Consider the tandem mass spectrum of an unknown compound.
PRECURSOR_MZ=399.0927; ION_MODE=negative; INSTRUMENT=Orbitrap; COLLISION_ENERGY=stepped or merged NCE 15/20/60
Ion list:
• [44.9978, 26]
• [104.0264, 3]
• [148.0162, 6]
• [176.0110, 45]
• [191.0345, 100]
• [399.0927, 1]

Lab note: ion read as [M+HCOO]-, so M = 399.0927 - 44.9982 = 354.0945 Da.
Mass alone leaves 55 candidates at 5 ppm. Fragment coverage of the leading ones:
C10H11FN10O4 -1.1 ppm, 100%
C15H13F3N4O3 +1.5 ppm, 100%
C16H18O9 -1.7 ppm, 100%
C12H14F4N4O4 -1.8 ppm, 100%
C13H10N10O3 +2.2 ppm, 100%
Equal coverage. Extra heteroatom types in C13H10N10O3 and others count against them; C16H18O9 stands (-1.7 ppm, RDBE 8).
Candidate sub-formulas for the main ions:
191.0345 C10H7O4-, loss of C7H12O7
176.0110 C9H4O4-, loss of C8H15O7
148.0162 C8H4O3-, loss of C9H15O8
44.9978 CHO2-, loss of C16H18O9
This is Magnolioside (C16H18O9): COc1cc2oc(=O)ccc2cc1OC1OC(CO)C(O)C(O)C1O
Biosynthesis-based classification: Shikimates and Phenylpropanoids > Coumarins > Simple coumarins
Detected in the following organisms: Artemisia santolinifolia, Artemisia gmelinii, Artemisia chamaemelifolia, Artemisia capillaris
